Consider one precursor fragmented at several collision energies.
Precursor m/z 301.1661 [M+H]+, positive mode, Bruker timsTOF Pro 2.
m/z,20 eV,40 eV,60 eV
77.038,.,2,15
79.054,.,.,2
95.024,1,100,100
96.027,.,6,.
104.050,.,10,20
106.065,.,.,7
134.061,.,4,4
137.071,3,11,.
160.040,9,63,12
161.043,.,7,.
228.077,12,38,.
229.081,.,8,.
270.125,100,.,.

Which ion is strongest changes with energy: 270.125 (C15H16N3O2+) at the low end, 95.024 (C4H3N2O+) at the high end.
- Top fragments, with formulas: 270.125 C15H16N3O2+, 228.077 C12H10N3O2+, 160.040 C9H6NO2+, 137.071 C7H9N2O+, 104.050 C7H6N+, 95.024 C4H3N2O+, 77.038 C6H5+
- MolecularFormula: C16H20N4O2
- Structure, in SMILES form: CCCn1nccc1C(=O)Nc1ccc(C)cc1C(=O)NC
